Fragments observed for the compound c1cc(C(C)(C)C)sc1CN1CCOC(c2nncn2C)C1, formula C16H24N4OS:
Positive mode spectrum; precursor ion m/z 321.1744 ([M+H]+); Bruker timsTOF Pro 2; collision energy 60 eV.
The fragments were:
# m/z Abundance annotation
79.0547 0.03
91.0546 0.09
97.0111 0.03 C5H5S+
105.0704 0.13
107.0859 0.03
111.0266 0.05
119.0861 0.10
123.0267 0.69 C7H7S+
125.0426 0.04 C7H9S+
137.0425 0.06 C8H9S+
138.0502 1.00 C8H10S+
153.0736 0.19 C9H13S+
CCS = 177.2
